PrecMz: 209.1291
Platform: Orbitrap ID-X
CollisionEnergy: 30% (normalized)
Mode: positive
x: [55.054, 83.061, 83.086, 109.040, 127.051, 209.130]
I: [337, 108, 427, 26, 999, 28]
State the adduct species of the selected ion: [M+H]+. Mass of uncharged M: 208.1212. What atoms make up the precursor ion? C11H17N2O2+. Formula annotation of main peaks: 127.051 C5H7N2O2+; 83.086 C6H11+; 55.054 C4H7+. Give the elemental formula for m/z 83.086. C6H11+. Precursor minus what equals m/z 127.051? C6H10. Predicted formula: C11H16N2O2. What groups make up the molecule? carboxylic acid, pyrazole. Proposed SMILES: Cc1c(C(=O)O)cnn1C1CCCCC1.
